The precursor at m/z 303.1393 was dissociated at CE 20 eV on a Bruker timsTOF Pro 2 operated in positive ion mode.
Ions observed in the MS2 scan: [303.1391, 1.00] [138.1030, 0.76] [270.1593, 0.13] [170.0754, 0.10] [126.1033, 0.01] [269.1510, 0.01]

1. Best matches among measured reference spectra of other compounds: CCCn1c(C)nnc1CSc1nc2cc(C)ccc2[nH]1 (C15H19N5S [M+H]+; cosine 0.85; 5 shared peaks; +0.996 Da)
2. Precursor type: [M+H]+
3. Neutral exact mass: 302.1314
4. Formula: C14H18N6S
5. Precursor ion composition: C14H19N6S+
6. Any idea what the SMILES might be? n1nc(C(C)C)n(C)c1CSc1nnc(C)c(C)c1C#N
